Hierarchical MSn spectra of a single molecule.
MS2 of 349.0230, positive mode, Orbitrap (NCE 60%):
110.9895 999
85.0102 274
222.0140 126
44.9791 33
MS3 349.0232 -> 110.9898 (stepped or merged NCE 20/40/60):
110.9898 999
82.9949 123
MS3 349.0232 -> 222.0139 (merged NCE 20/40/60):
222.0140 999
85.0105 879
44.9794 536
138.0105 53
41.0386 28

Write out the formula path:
C16H14ClN2OS2+ -(C11H11ClN2S)-> C5H3OS+
C16H14ClN2OS2+ -(C5H5NOS)-> C11H9ClNS+
1. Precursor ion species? [M+H]+
2. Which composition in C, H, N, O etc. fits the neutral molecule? C16H13ClN2OS2
3. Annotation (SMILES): O=C(NCCc1csc(-c2ccc(Cl)cc2)n1)c1cccs1
4. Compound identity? N-{2-[2-(4-chlorophenyl)-1,3-thiazol-4-yl]ethyl}thiophene-2-carboxamide
